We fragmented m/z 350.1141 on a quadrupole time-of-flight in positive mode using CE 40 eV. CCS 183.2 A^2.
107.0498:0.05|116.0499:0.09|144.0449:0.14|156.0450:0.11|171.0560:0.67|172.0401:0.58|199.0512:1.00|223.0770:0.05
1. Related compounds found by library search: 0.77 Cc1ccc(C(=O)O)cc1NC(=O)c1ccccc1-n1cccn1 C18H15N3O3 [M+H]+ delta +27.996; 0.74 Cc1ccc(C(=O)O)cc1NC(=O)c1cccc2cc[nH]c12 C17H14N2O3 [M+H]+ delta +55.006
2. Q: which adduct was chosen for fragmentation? [M+H]+
3. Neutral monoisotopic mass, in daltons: 349.1063
4. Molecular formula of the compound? C19H15N3O4
5. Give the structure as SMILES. Cc1nonc1NC(=O)c1oc2ccccc2c1COc1ccccc1
